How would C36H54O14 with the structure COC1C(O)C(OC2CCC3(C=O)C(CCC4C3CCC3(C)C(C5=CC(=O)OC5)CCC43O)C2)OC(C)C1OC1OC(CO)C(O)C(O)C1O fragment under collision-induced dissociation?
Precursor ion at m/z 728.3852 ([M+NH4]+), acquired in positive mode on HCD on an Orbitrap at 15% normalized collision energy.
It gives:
mz:85.0281; abundance:17 | mz:129.0544; abundance:14 | mz:273.0970; abundance:10 | mz:353.2104; abundance:27 | mz:371.2221; abundance:54 | mz:389.2330; abundance:100
